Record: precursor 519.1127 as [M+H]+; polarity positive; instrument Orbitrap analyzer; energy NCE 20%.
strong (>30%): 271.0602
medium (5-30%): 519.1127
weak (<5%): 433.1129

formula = C24H22O13
precursor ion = C24H23O13+
fragments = 433.1129 C21H21O10+; 271.0602 C15H11O5+
class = Phenylpropanoids and polyketides / Flavonoids
np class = Shikimates and Phenylpropanoids; Flavonoids; Flavones
smiles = OC(=O)CC(=O)OCC1OC(Oc2cc(O)c3c(=O)cc(-c4ccc(O)cc4)oc3c2)C(O)C(O)C1O
name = 6''-Malonylcosmosiin
main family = Asteraceae
